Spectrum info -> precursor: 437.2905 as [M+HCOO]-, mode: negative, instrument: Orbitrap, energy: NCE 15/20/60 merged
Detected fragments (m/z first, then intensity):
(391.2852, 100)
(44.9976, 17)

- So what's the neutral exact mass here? 392.2927
- Which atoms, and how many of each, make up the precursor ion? C25H41O6-
- Formula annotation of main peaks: 391.2852 C24H39O4-; 44.9976 CHO2-
- Suggest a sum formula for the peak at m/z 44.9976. CHO2-
- Write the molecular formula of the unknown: C24H40O4
- Any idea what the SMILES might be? CC(CCC(=O)O)C1CCC2C3C(O)CC4CC(O)CCC4(C)C3CCC12C
